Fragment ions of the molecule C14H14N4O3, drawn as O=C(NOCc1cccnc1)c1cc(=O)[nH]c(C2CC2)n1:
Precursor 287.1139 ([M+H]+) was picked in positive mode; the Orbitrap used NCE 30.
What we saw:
68.0491,4 92.0491,44(C6H6N+)
93.0570,100(C6H7N+) 107.0601,8(C6H7N2+)
108.0441,5(C6H6NO+) 110.0598,2(C6H8NO+)
135.0551,2(C7H7N2O+) 181.0609,6
287.1143,2(C14H15N4O3+)
